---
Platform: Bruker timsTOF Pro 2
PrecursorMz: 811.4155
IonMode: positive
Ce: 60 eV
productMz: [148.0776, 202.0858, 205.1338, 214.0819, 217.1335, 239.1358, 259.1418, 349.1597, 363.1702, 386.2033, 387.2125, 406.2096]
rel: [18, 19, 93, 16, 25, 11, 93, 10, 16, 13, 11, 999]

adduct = [2M+H]+
formula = C22H26F3N3O
smiles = Cc1cncc(CCC(=O)N2CCCN(Cc3ccc(C(F)(F)F)cc3)CC2)c1
